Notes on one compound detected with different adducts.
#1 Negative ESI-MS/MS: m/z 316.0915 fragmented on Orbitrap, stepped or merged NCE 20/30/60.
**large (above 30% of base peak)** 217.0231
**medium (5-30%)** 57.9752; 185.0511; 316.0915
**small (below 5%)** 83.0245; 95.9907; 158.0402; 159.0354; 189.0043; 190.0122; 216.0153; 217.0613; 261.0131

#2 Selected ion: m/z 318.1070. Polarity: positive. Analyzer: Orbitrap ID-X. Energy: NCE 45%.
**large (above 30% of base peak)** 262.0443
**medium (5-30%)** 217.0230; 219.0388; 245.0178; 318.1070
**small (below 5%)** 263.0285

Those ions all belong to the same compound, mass 317.0988 from 316.0915 as [M-H]-, 317.0997 from 318.1070 as [M+H]+.
What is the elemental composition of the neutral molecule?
C16H16FN3OS
Annotate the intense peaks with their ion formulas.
from the [M-H]- precursor, 217.0231 C11H6FN2S-; 216.0153 C11H5FN2S-
Proposed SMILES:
CC(C)(C)NC(=O)c1csc2nc(-c3ccc(F)cc3)cn12
